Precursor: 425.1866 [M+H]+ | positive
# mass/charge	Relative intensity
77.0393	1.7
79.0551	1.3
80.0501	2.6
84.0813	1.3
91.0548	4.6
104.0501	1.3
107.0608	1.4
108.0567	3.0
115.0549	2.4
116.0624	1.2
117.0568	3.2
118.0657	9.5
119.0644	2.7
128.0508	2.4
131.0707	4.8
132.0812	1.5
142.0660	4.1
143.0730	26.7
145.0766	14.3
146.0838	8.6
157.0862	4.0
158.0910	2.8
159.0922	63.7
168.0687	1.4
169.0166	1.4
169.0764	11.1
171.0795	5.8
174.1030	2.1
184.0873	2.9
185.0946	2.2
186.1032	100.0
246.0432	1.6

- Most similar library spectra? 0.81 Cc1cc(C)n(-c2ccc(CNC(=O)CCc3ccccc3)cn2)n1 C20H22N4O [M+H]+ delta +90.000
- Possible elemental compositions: C22H25ClN6O (+3.5 ppm), C12H28F3N6O5P (-4.2 ppm), C16H32ClF3N2O3S (+4.5 ppm), C13H26F2N10S2 (+9.9 ppm); 157 CHNOPSFCl formulas within 10 ppm
- Empirical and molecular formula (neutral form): C22H25ClN6O
- What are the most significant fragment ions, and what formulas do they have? 186.1032 C11H12N3+, 169.0764 C11H9N2+, 159.0922 C10H11N2+
- Total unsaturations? 13
- Candidate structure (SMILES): n1cc(C(=O)N2CCCCC2)cc(Cl)c1NCc1ccc(-n2nc(C)cc2C)nc1
- Instrument: Bruker timsTOF Pro 2
- Which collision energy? 60 eV
- CCS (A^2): 197.5
